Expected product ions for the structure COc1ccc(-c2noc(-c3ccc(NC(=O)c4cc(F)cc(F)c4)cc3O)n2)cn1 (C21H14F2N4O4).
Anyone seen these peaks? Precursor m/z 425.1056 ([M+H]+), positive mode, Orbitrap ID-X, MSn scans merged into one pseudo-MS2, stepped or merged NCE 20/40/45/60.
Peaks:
+++, > 30 %: 81.0335, 135.0552, 136.0267, 137.0232, 141.0145, 151.0501
++, 5–30 %: 53.0260, 53.0386, 63.0229, 64.0181, 76.0181, 80.0368, 92.0368, 121.0396, 131.0302, 135.0427, 137.0345, 141.0258, 150.0662, 425.1056
